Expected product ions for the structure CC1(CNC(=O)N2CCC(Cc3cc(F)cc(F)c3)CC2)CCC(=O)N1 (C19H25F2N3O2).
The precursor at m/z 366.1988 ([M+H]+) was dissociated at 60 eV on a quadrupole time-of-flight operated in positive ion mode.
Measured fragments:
101.0389	2	C8H5+
107.0295	3	C7H4F+
112.0760	3	C6H10NO+
121.0451	4	C8H6F+
127.0358	100	C7H5F2+
133.0451	14	C9H6F+
141.0513	9	C8H7F2+
151.0355	7	C9H5F2+
153.0514	46	C9H7F2+
155.0814	2	C7H11N2O2+
165.0516	5	C10H7F2+
167.0670	11	C10H9F2+
212.1248	5	C12H16F2N+
CCS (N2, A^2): 191.7
